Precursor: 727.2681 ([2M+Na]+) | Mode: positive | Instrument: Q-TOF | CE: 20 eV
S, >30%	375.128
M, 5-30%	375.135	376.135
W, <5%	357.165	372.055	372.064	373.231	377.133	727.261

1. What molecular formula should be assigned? C18H19F3N2O2
